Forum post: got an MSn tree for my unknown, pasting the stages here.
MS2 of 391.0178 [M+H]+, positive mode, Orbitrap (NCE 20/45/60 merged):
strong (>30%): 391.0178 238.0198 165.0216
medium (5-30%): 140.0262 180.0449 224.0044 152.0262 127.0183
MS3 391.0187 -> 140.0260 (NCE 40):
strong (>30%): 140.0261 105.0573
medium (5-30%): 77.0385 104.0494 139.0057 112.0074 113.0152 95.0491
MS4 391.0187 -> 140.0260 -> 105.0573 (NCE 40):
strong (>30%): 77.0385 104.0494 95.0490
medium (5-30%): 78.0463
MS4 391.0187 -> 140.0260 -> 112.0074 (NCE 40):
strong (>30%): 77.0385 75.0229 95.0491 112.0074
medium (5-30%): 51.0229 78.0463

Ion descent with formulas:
C17H13Cl2N4OS+ -(C10H6ClN3OS)-> C7H7ClN+ -(Cl)-> C7H7N+
C17H13Cl2N4OS+ -(C10H6ClN3OS)-> C7H7ClN+ -(CH2N)-> C6H5Cl+
Formula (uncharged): C17H12Cl2N4OS. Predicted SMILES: O=C1CN2NC(=S)N(c3ccc(Cl)cc3)C2=CN1c1ccc(Cl)cc1. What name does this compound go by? 1,7-bis(4-chlorophenyl)-2-thioxo-1,2,3,7-tetrahydro[1,2,4]triazolo[1,5-a]pyrazin-6(5H)-one.
